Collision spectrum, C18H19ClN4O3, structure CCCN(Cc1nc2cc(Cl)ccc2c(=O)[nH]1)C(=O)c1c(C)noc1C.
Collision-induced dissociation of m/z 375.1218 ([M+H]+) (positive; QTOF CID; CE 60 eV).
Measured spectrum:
181.016[8][C8H6ClN2O+]  166.005[4]  163.990[4][C8H3ClNO+]  163.006[6][C8H4ClN2+]  124.039[13][C6H6NO2+]  82.028[100][C4H4NO+]
Collision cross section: 187.0
